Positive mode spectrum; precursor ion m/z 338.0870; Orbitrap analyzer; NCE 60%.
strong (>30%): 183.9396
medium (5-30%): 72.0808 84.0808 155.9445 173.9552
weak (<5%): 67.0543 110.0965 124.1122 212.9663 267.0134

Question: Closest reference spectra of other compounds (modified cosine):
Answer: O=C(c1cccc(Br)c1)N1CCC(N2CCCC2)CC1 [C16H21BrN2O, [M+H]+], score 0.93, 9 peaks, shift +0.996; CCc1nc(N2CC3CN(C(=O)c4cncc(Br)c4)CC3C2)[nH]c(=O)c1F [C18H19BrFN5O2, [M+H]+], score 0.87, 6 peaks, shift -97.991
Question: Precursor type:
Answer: [M+H]+
Question: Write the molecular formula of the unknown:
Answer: C15H20BrN3O
Question: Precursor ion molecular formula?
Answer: C15H21BrN3O+
Question: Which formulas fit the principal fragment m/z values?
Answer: 183.9396 C6H3BrNO+, 155.9445 C5H3BrN+, 72.0808 C4H10N+
Question: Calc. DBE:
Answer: 7
Question: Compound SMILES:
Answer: C1CCN(C2CCN(C(=O)c3cncc(Br)c3)CC2)C1
